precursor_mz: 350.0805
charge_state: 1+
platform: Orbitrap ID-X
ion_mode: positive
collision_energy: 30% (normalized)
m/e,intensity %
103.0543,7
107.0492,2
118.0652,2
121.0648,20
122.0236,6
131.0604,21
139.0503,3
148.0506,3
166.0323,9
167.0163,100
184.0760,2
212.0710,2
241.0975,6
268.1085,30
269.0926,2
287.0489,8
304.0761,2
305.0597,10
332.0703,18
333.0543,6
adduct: [M+H]+
candidate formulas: C15H15N3O5S (-0.1 ppm), C8H12F5N7OS (-3.4 ppm), C12H22ClF2NO2S2 (-4.7 ppm); 54 CHNOPSFCl formulas within 5 ppm
formula: C15H15N3O5S
fragments: 332.0703 C15H14N3O4S+, 167.0163 C8H7O2S+, 131.0604 C8H7N2+
smiles: NS(=O)(=O)c1ccc(CCNC(=O)c2ccnc(C(=O)O)c2)cc1
